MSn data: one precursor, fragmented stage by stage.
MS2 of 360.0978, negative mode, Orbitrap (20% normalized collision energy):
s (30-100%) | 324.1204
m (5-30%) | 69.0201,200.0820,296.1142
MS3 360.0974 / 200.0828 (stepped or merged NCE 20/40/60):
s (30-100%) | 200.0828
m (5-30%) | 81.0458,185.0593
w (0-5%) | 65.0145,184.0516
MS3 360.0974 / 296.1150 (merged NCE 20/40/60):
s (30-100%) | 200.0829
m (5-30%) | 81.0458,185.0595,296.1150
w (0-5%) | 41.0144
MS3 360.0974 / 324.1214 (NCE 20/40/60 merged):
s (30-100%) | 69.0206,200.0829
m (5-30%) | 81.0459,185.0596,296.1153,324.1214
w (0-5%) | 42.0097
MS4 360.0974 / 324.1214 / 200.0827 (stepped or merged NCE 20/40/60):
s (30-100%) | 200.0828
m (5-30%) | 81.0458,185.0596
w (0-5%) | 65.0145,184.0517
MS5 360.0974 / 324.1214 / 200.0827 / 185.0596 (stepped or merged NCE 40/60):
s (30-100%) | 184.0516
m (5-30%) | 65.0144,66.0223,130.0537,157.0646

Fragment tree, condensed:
C15H15ClN7O2-, minus C4H5ClN4O gives C11H10N3O-
C15H15ClN7O2-, minus ClH gives C15H14N7O2-, minus C4H4N4O gives C11H10N3O-, minus CH3 gives C10H7N3O-
Q: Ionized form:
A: [M+Cl]-
Q: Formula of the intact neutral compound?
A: C15H15N7O2
Q: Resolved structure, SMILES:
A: Cn1ccnc1C(=O)c1ccc(NC(=O)CCn2cnnn2)cc1
